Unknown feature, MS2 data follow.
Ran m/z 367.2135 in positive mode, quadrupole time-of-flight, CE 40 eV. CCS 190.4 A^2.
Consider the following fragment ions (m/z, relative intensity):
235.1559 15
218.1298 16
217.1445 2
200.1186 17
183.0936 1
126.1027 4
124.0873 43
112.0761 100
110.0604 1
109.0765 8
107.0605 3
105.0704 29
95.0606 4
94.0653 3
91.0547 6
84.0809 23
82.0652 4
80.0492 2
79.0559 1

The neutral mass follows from [M+H]+ as 367.2135 - 1.0073 = 366.2062 Da.
At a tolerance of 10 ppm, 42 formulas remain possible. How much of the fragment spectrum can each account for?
C14H26N10S -0.1 ppm, 100%
C21H26N4O2 +1.8 ppm, 100%
C17H22N10 +9.1 ppm, 100%
Both C21H26N4O2 and C17H22N10 account for the product ions equally. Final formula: C21H26N4O2 (+1.8 ppm, RDBE 11).
Taking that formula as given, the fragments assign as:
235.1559 C12H19N4O+, loss of C9H8O
218.1298 C12H16N3O+, loss of C9H11NO
200.1186 C12H14N3+, loss of C9H13NO2
124.0873 C6H10N3+, loss of C15H17NO2
112.0761 C6H10NO+, loss of C15H17N3O
105.0704 C8H9+, loss of C13H18N4O2
84.0809 C5H10N+, loss of C16H17N3O2; tetrahydropyridinium (piperidine type)
Fragment-to-structure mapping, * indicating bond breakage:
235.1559 *N1CCC(C(=O)N2CCc3[nH]ncc3C2)CC1
218.1298 *CCC(CC*)C(=O)N1CCc2[nH]ncc2C1
124.0873 *N1CCc2[nH]ncc2C1
105.0704 *CCc1ccccc1
The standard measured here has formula C21H26N4O2 and structure O=C(CCc1ccccc1)N1CCC(C(=O)N2CCc3[nH]ncc3C2)CC1.
